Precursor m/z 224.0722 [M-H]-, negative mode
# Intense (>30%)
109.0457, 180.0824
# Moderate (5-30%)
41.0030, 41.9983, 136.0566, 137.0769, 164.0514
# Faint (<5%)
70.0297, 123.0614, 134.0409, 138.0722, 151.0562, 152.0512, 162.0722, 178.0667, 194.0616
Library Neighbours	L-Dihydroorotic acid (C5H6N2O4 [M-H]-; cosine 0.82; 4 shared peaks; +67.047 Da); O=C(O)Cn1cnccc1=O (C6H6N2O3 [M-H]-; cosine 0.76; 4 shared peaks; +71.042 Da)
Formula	C11H12FNO3
Neutral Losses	CO2 (carbon dioxide) to 180.0824
Diagnostic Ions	41.9983 = cyanate
Groups	carboxylic acid; amide; benzene ring; aryl fluoride
Smiles	CC(=O)NC(C(=O)O)c1ccc(F)c(C)c1
Name	2-acetamido-2-(4-fluoro-3-methylphenyl)acetic acid
Instrument	Orbitrap ID-X, MSn scans merged into one pseudo-MS2
Collision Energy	stepped or merged NCE 15/20/40/60
